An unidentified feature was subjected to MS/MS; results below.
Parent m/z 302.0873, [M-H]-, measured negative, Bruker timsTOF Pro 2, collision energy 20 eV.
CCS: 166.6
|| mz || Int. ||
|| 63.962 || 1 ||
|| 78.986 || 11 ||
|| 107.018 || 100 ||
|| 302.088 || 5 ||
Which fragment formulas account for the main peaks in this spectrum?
107.018 C3H7O2S-; 78.986 CH3O2S-
Which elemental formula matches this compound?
C13H18FNO4S
Structure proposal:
COc1ccc(F)cc1C(C)NC(=O)C(C)S(C)(=O)=O
